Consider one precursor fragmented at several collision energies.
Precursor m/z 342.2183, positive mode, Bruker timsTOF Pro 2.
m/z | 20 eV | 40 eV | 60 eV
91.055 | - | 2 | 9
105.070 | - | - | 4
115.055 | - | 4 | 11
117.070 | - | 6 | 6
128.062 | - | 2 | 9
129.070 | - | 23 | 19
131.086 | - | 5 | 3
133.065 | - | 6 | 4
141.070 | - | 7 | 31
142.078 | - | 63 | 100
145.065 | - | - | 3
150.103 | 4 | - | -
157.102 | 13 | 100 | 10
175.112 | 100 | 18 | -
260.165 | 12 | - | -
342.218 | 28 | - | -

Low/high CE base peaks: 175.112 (C12H15O+) / 142.078 (C11H10+).
What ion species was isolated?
[M+H]+
What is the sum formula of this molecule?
C20H27N3O2
Give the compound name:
rac-N-[(2R,3S)-2-(1-methyl-1H-pyrazol-4-yl)oxolan-3-yl]-2-(2-methylbutan-2-yl)benzamide
Structure, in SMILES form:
c1c(C2OCCC2NC(=O)c2ccccc2C(C)(C)CC)cnn1C
